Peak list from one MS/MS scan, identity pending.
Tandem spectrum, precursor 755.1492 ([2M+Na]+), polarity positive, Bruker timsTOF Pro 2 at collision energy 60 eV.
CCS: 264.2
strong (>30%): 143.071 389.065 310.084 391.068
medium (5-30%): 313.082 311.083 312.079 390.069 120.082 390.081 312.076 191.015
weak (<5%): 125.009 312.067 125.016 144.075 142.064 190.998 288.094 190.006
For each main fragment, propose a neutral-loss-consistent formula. 125.016 C7H6Cl+; 120.082 C8H10N+. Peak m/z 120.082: C8H10N+. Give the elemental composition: C17H19ClN2O3S. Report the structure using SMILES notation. CS(=O)(=O)N(CC(=O)Nc1ccc(Cl)cc1C)c1ccc(C)cc1.
